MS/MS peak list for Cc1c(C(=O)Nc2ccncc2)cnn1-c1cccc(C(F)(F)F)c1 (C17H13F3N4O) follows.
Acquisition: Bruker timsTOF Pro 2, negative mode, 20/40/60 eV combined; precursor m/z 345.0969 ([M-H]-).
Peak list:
# DOMINANT [above 30% of base peak]
160.0382 225.0652 [C11H8F3N2-] 345.0975 [C17H12F3N4O-]
# INTERMEDIATE [5-30%]
93.0460 [C5H5N2-] 184.0382 120.0260 198.0537
# MINOR [below 5%]
165.0461 [C11H5N2-] 237.0650 [C12H8F3N2-]
Collision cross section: 182.0
